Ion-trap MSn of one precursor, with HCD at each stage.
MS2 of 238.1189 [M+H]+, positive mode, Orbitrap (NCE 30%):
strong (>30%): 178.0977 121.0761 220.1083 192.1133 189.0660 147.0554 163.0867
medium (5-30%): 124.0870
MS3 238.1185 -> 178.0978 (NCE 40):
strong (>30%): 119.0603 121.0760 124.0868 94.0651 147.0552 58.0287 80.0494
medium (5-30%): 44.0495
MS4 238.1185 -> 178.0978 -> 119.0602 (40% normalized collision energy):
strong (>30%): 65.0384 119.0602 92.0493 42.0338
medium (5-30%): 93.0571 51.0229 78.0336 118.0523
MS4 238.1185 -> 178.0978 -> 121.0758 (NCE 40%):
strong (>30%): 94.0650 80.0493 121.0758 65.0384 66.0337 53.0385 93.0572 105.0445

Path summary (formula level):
C11H16N3O3+ -(C2H4O2)-> C9H12N3O+ -(C2H5NO)-> C7H7N2+
C11H16N3O3+ -(C2H4O2)-> C9H12N3O+ -(C2H3NO)-> C7H9N2+
1. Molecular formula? C11H15N3O3
2. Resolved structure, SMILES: CN1C(=O)CCC(C(=O)O)C1c1cnn(C)c1
